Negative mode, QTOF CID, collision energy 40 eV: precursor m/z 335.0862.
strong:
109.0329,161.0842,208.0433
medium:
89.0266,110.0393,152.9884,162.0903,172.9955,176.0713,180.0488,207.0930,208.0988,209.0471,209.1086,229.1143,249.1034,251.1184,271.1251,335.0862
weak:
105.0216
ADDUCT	[M-H]-
FORMULA	C16H17FN2O3S
SMILES	CC(=O)Nc1cc(C)c(S(=O)(=O)Nc2ccccc2F)c(C)c1
